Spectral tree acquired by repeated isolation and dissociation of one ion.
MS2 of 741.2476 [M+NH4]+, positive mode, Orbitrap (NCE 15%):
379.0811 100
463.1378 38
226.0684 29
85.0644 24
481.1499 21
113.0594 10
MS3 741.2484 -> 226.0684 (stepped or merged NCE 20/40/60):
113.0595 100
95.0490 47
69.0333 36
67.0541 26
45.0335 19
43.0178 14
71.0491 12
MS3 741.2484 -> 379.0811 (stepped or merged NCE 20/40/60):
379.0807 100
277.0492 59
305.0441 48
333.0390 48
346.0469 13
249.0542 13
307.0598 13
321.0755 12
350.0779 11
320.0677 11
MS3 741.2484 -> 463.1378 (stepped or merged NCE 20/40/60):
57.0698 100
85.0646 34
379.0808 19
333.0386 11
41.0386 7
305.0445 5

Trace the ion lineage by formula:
C34H40F3N2O13+ -(C26H29NO10)-> C8H11F3NO3+
C34H40F3N2O13+ -(C13H25F3N2O6)-> C21H15O7+
Suggest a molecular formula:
C34H36F3NO13
Q: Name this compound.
Valrubicin
Report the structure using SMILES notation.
CCCCC(=O)OCC(=O)C1(O)Cc2c(O)c3c(c(O)c2C(OC2CC(NC(=O)C(F)(F)F)C(O)C(C)O2)C1)C(=O)c1c(OC)cccc1C3=O
